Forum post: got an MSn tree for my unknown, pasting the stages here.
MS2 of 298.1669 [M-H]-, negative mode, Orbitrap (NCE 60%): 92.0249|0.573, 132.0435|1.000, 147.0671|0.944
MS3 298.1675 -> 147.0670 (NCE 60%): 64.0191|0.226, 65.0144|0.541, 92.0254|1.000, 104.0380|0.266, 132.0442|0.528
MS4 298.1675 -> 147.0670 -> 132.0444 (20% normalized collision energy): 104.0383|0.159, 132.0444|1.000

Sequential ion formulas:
C16H20N5O- -(C9H13NO)-> C7H7N4- -(CH3)-> C6H4N4-
Q: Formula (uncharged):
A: C16H21N5O
Q: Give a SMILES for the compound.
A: Cn1ccc(-c2[nH]ncc2C(=O)NC2CC23CCCCC3)n1
